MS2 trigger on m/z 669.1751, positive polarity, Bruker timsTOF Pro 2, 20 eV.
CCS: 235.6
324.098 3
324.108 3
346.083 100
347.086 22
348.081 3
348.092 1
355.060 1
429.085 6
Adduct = [2M+Na]+
Formula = C14H17N3O4S
Precursor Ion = C28H34N6NaO8S2+
Fragments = 346.083 C14H17N3NaO4S+
